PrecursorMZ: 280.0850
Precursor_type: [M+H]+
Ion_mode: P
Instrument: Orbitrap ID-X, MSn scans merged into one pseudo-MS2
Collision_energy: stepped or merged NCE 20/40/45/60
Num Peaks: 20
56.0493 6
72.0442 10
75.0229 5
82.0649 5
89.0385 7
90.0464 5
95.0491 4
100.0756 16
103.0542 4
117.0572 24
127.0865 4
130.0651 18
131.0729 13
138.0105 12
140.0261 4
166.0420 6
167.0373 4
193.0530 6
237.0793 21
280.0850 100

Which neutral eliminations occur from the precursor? CHNO (isocyanic acid) to 237.0793
What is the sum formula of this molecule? C13H14ClN3O2
Compound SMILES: O=C1N=C(N2CCOCC2)CN1c1ccc(Cl)cc1
Compound: Imepitoin
